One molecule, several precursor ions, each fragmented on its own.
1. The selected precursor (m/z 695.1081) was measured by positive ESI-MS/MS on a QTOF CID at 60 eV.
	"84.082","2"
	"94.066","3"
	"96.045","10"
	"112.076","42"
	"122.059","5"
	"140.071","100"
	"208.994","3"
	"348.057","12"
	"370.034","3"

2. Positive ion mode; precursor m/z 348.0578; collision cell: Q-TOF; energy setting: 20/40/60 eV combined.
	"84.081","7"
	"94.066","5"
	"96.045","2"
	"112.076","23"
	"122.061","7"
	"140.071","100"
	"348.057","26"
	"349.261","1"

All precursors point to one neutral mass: 347.0504 from 695.1081 as [2M+H]+, 347.0505 from 348.0578 as [M+H]+.
Question: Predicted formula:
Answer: C16H14ClN3O2S
Question: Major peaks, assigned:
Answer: from the [M+H]+ precursor, 112.076 C6H10NO+; 94.066 C6H8N+; 84.081 C5H10N+
Question: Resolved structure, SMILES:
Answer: CN1CCC(c2nc(-c3sc4ccccc4c3Cl)no2)CC1=O
